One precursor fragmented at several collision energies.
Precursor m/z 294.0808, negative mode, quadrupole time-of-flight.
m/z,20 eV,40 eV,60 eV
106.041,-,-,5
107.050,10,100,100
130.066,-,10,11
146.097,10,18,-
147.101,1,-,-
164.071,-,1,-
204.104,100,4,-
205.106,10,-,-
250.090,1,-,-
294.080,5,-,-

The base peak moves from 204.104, C12H14NO2-, at the lowest energy to 107.050, C7H7O-, at the highest.
How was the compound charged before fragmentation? [M-H]-
Q: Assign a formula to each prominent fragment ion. 204.104 C12H14NO2-, 146.097 C10H12N-, 130.066 C9H8N-, 107.050 C7H7O-
Provide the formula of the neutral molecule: C14H17NO4S
Structure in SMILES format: Cc1ccccc1OCC(=O)NC1(C(=O)O)CCSC1
